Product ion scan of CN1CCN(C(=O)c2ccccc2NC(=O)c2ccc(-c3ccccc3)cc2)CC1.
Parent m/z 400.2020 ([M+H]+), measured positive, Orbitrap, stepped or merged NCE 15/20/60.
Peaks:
58.0650 6 C3H8N+
99.0915 2 C5H11N2+
101.1069 100 C5H13N2+
146.0235 32 C8H4NO2+
153.0697 5 C12H9+
181.0646 53 C13H9O+
300.1019 48 C20H14NO2+
400.2021 15 C25H26N3O2+
